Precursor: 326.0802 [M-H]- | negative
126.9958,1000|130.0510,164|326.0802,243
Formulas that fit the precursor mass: C15H18ClNO5 (+0.4 ppm), C16H13F4NO2 (-2.3 ppm), C9H10F5N7O (+2.4 ppm), C13H14F5NO3 (-5.8 ppm), C10H14N7O4P (+9.1 ppm); 68 CHNOPSFCl formulas within 10 ppm. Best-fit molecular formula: C15H18ClNO5. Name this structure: 4-[4-(2-chlorophenoxy)butanoyl]morpholine-3-carboxylic acid. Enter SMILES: O=C(O)C1COCCN1C(=O)CCCOc1ccccc1Cl. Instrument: Bruker timsTOF Pro 2. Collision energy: 20 eV. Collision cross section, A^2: 176.3.
